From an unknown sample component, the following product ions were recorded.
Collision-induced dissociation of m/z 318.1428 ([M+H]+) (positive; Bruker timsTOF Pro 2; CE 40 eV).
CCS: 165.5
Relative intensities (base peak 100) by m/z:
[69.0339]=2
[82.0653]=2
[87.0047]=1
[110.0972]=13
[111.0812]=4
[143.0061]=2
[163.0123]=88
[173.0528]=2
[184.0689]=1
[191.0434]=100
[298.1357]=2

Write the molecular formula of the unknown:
C14H18F3N3O2
Assigned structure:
CCn1cc(C(=O)N2CCCC3OCCC32)c(C(F)(F)F)n1
